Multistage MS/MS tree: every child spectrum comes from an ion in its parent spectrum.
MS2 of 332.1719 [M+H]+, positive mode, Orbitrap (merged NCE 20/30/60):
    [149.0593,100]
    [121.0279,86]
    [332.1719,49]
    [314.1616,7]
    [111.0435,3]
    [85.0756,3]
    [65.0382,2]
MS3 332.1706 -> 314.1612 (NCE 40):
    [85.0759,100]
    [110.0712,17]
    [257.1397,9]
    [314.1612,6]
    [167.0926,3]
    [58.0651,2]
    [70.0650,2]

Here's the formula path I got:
C16H22N5O3+ -(H2O)-> C16H20N5O2+
FORMULA: C16H21N5O3
SMILES: c1cc(OCC)ccc1C(=O)NCc1nc(OC)nc(N(C)C)n1
